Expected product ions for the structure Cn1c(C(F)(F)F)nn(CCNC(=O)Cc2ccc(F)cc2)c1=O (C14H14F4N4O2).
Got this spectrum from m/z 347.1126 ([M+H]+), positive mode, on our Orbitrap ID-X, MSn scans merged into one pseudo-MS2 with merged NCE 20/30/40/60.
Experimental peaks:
42.0338 391
44.0494 137
57.0134 67
59.0291 21
63.0228 30
83.0290 145
109.0446 612
137.0320 177
180.0819 78
194.0535 985
211.0801 999
329.1024 32
347.1125 212
